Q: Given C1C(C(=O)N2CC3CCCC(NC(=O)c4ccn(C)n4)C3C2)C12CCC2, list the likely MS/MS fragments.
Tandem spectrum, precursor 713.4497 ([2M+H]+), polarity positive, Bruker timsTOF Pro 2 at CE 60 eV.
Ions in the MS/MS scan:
249.1720 100
231.1609 46
357.2284 40
124.1126 9
275.1518 9
109.0643 6
